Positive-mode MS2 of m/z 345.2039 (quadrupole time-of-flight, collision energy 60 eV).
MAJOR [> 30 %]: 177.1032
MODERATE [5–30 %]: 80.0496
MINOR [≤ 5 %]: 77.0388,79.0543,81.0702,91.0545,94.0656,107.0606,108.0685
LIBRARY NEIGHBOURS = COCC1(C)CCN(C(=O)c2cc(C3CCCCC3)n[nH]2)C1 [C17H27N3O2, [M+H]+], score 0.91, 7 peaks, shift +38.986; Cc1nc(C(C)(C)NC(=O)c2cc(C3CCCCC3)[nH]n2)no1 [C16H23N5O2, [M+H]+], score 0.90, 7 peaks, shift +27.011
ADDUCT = [M+H]+
FORMULA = C17H24N6O2
PRECURSOR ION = C17H25N6O2+
FRAGMENTS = 177.1032 C10H13N2O+, 108.0685 C6H8N2+, 107.0606 C6H7N2+, 80.0496 C5H6N+
RDBE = 9
GROUPS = amide; methoxy; pyrrolidine; pyrazole
SMILES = COC1CN(C(=O)c2cc(C3CCCCC3)n[nH]2)CC1c1c[nH]nn1
